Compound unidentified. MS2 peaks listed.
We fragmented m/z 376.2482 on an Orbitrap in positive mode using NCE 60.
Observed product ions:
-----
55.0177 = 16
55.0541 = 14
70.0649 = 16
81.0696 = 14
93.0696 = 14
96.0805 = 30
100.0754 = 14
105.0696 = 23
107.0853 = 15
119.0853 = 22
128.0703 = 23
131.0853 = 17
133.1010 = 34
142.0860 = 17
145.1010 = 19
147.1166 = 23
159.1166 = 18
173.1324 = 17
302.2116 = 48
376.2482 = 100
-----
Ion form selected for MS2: [M+H]+
For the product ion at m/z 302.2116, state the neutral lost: C3H6O2
Formula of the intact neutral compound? C22H33NO4
Compound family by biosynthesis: Alkaloids; Ornithine alkaloids; Stemona alkaloids
What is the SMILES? CCC1C2CCCCN3C(C4CC(C)C(=O)O4)CC(C4C(C)C(=O)OC14)C23
